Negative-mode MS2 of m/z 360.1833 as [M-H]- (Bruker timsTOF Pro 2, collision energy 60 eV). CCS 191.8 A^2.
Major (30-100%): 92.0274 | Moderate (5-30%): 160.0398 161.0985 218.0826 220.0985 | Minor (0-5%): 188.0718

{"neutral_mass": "361.1889", "precursor_ion": "C20H26NO5-", "fragments": "218.0826 C12H12NO3-, 161.0985 C11H13O-, 92.0274 C6H4O-", "formula": "C20H27NO5", "rdbe": "8", "groups": "carboxylic acid, amide, benzene ring", "smiles": "c1cc(OC2CCCC2)cc(C(=O)N(CCC(=O)O)C2CCOCC2)c1"}
